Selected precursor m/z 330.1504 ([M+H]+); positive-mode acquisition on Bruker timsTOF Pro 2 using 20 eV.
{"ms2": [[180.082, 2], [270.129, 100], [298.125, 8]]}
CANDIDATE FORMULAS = C13H28ClNO4S (+1.1 ppm), C19H20FNO3 (+1.2 ppm), C9H18F3N7O3 (+2.4 ppm), C14H21ClFN5O (+3.8 ppm), C14H18F3N5O (-9.8 ppm); 45 CHNOPSFCl formulas within 10 ppm
FORMULA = C19H20FNO3
FRAGMENTS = 298.125 C18H17FNO2+; 270.129 C17H17FNO+
SMILES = COC(C(=O)N1CCOC(c2cccc(F)c2)C1)c1ccccc1
